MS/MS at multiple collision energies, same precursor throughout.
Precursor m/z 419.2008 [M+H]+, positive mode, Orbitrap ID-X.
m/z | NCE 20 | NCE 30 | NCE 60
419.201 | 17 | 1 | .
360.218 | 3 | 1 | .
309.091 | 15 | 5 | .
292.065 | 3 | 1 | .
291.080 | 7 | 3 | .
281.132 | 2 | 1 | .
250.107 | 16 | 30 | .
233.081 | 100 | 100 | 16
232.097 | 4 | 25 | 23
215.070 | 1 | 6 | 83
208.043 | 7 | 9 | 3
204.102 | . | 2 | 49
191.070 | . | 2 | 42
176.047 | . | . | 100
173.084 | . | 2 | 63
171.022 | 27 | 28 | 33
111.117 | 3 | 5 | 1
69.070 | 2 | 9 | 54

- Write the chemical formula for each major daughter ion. 250.107 C13H16NO4+, 233.081 C13H13O4+, 232.097 C13H14NO3+, 215.070 C13H11O3+, 204.102 C12H14NO2+, 173.084 C11H11NO+, 171.022 C6H7N2O2S+, 69.070 C5H9+
- Formula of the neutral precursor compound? C22H30N2O4S
- Annotated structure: COc1ccc(OC)c(C2NC(=S)NC(C)=C2C(=O)OC2CCC(C)C(C)C2)c1
- Identified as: 3,4-dimethylcyclohexyl 4-(2,5-dimethoxyphenyl)-6-methyl-2-thioxo-1,2,3,4-tetrahydropyrimidine-5-carboxylate
